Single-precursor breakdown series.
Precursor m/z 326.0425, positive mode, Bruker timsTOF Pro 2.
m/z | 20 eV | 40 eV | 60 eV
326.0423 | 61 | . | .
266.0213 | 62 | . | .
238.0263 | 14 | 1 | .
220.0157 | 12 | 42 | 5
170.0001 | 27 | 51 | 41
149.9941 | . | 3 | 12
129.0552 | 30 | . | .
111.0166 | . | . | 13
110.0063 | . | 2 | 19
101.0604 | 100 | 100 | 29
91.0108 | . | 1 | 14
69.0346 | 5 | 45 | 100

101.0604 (C5H9O2+) dominates at low energy and 69.0346 (C4H5O+) at high energy.
Question: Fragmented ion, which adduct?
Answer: [M+H]+
Question: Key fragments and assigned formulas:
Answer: 266.0213 C8H7F3N3O2S+; 129.0552 C6H9O3+; 101.0604 C5H9O2+; 69.0346 C4H5O+
Question: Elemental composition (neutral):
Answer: C10H10F3N3O4S
Question: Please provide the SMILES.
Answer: COC(=O)C1CCC(C(=O)Nc2nnc(C(F)(F)F)s2)O1
Question: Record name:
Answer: methyl (2R,5S)-5-{[5-(trifluoromethyl)-1,3,4-thiadiazol-2-yl]carbamoyl}oxolane-2-carboxylate
